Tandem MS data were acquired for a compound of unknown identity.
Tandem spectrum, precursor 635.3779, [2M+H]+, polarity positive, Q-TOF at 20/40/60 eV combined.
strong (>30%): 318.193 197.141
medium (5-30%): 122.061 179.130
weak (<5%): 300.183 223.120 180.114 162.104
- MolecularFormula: C16H23N5O2
- Proposed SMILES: c1(C(=O)NCC2CC(c3nncn3C)CC2O)cc[nH]c1CC
